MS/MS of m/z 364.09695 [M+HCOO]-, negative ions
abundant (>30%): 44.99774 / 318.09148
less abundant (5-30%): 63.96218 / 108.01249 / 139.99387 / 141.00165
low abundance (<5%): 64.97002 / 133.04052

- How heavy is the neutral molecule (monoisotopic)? 319.0991
- Candidate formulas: C15H17N3O3S (-1.0 ppm), C11H21F3NO2PS (+1.5 ppm), C7H19ClFN7O2S (-1.9 ppm), C9H20Cl2FN5O2 (+2.9 ppm); 30 CHNOPSFCl formulas within 5 ppm
- Formula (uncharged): C15H17N3O3S
- Deduced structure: S(=O)(=O)(c1ccc(C(=O)NCc2ccccn2)cc1)N(C)C
- MS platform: Orbitrap ID-X
- CE: merged NCE 15/20/60
